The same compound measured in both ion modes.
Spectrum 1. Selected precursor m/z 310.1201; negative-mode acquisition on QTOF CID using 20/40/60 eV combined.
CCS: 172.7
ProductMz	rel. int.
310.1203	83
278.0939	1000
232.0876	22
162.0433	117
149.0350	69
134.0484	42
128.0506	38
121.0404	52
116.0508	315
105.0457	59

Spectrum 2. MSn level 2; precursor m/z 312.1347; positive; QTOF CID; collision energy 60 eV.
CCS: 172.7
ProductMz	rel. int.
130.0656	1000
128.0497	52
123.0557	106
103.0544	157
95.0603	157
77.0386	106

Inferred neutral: 311.1274 from 310.1201 as [M-H]-, 311.1274 from 312.1347 as [M+H]+
Top-ranked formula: C17H17N3O3
Assign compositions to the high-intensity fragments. from the [M-H]- precursor, 278.0939 C16H12N3O2-, 162.0433 C8H6N2O2-, 149.0350 C7H5N2O2-, 116.0508 C8H6N-, 105.0457 C6H5N2-
Title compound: methyl 3-[2-(1H-indol-3-yl)acetamido]-5-methyl-1H-pyrrole-2-carboxylate
Propose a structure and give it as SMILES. c12ccccc1[nH]cc2CC(=O)Nc1cc(C)[nH]c1C(=O)OC
